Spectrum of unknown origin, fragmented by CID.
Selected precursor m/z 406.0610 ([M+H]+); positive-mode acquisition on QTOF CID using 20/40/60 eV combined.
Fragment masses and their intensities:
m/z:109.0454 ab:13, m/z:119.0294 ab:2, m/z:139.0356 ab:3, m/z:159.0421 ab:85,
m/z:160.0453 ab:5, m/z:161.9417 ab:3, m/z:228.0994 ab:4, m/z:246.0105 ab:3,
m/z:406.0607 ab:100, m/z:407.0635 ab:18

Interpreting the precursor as [M+H]+ gives M = 406.0610 - 1.0073, i.e. 405.0537 Da.
Taking C16H15ClF3N3O2S from the 223 candidates at 10 ppm (+2.9 ppm error, RDBE 9).
The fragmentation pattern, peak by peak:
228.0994 C12H13F3N+, loss of C4H3ClN2O2S
161.9417 C4HClNO2S+, loss of C12H15F3N2
159.0421 C8H6F3+, loss of C8H10ClN3O2S
109.0454 C7H6F+, loss of C9H10ClF2N3O2S
Compound: O=C(NC1CCN(Cc2ccc(C(F)(F)F)cc2)C1)c1snc(O)c1Cl; Formula: C16H15ClF3N3O2S
